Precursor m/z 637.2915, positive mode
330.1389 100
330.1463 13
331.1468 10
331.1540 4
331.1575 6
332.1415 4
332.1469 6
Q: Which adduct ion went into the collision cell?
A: [2M+Na]+
Q: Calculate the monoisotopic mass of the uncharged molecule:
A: 307.1508
Q: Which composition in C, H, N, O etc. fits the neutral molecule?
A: C13H20F3N3O2
Q: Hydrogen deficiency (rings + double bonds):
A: 4
Q: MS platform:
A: Bruker timsTOF Pro 2
Q: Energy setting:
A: 40 eV
Q: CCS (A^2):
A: 239.7
